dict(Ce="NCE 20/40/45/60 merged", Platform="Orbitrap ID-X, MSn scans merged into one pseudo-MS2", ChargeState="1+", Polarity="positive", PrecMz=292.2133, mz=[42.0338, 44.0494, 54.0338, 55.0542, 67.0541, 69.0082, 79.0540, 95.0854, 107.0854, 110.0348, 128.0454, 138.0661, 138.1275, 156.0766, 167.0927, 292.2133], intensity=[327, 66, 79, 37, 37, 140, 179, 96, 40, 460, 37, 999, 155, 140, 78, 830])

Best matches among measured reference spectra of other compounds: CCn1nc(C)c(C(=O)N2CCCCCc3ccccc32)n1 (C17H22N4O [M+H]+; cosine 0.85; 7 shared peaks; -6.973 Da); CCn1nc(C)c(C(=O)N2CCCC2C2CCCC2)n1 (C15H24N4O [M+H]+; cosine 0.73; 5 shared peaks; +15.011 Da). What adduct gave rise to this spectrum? [M+H]+. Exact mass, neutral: 291.2059. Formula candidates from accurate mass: C15H25N5O (+0.4 ppm), C15H33NS2 (+2.0 ppm), C12H26FN5O2 (-3.5 ppm), C14H29NO5 (+5.0 ppm). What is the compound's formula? C15H25N5O. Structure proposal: CCn1nc(C)c(C(=O)N2CCC3(CCCN3C)CC2)n1.
